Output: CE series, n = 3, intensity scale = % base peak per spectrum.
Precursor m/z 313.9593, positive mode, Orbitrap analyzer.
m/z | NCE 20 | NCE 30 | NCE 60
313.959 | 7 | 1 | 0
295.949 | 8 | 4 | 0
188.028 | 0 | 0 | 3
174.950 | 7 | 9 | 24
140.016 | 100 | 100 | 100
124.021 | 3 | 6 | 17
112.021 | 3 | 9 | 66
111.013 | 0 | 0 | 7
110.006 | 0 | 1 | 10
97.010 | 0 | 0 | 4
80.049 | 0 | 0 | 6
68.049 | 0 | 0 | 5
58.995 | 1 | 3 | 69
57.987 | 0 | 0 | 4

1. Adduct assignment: [M+H]+
2. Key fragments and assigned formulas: 174.950 C4H4BrN2O+, 140.016 C6H6NOS+, 124.021 C6H6NS+, 112.021 C5H6NS+, 110.006 C5H4NS+
3. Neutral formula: C10H8BrN3O2S
4. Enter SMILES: Brc1cnc(OC2(c3nccs3)COC2)nc1
